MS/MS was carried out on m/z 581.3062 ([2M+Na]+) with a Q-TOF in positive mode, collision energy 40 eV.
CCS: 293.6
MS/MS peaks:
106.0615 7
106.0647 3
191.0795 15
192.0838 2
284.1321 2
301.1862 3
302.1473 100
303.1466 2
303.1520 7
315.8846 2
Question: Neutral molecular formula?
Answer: C14H21N3O3
Question: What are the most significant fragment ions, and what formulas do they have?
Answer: 302.1473 C14H21N3NaO3+; 106.0647 C7H8N+
Question: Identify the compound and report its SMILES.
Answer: CC(C)(C)n1cc(C(=O)N2CCCCC2C(=O)O)cn1
Question: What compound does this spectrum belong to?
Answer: 1-(1-tert-butyl-1H-pyrazole-4-carbonyl)piperidine-2-carboxylic acid
